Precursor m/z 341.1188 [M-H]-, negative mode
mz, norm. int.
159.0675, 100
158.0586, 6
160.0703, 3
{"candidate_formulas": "C16H18N6OS (-0.6 ppm), C13H24FO7P (+5.0 ppm), C12H18N6O6 (-7.9 ppm); 72 CHNOPSFCl formulas within 10 ppm", "formula": "C16H18N6OS", "fragments": "159.0675 C8H7N4-", "smiles": "c1cc(-n2cccn2)ncc1NC(=O)NCC(C)c1nc(C)cs1", "instrument": "Bruker timsTOF Pro 2", "collision_energy": "40 eV", "ccs": "201.4"}
